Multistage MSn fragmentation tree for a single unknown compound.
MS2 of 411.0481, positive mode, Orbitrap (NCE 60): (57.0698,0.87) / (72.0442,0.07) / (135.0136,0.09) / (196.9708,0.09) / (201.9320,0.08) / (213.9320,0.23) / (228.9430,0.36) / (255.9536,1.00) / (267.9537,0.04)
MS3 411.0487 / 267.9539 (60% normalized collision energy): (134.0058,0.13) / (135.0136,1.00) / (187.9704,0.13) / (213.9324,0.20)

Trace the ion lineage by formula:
C16H20BrN4O2S+, minus C7H13NO2 gives C9H7BrN3S+
{"adduct": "[M+H]+", "formula": "C16H19BrN4O2S", "smiles": "CC(C)(C)C(=O)NCCC(=O)Nc1nc(-c2ccc(Br)cn2)cs1"}
